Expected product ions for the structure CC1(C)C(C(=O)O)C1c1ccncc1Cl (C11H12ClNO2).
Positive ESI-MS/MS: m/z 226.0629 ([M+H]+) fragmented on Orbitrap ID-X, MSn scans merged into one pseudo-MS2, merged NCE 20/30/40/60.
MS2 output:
91.054 <22>, 92.049 <20> C6H6N+, 127.018 <28>, 130.065 <72> C9H8N+, 132.081 <34> C9H10N+, 146.060 <63> C9H8NO+, 147.068 <31> C9H9NO+, 151.018 <43>, 164.026 <26> C9H7ClN+, 166.042 <100> C9H9ClN+, 167.050 <23> C9H10ClN+, 175.063 <33> C10H9NO2+, 181.065 <28> C10H12ClN+, 182.073 <44> C10H13ClN+, 190.086 <32> C11H12NO2+, 226.063 <19> C11H13ClNO2+
